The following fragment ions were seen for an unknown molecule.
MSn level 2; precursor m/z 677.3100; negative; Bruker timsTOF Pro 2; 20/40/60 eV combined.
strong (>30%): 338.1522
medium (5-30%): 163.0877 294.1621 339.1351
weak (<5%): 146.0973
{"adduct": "[2M-H]-", "neutral_mass": "339.1583", "formula": "C19H21N3O3", "rdbe": "11", "smiles": "Cn1cc(C2CC2C(=O)N2CCC(CC(=O)O)c3ccccc32)cn1"}
